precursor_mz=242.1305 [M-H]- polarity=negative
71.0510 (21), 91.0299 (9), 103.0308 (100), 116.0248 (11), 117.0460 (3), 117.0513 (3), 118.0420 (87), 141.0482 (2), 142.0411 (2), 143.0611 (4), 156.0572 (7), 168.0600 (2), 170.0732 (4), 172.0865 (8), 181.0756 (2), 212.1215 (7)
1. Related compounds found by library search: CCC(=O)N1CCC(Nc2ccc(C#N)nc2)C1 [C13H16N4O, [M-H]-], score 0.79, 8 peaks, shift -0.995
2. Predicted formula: C14H17N3O
3. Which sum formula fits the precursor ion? C14H16N3O-
4. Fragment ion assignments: 212.1215 C13H14N3-, 170.0732 C10H8N3-, 156.0572 C9H6N3-, 118.0420 C6H4N3-, 116.0248 C6H2N3-, 103.0308 C6H3N2-, 91.0299 C5H3N2-, 71.0510 C4H7O-
5. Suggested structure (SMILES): CC1(C)C(Nc2ccc(C#N)nc2)C2CCOC21
6. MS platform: Bruker timsTOF Pro 2
7. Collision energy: 40 eV
8. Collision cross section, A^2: 158.2
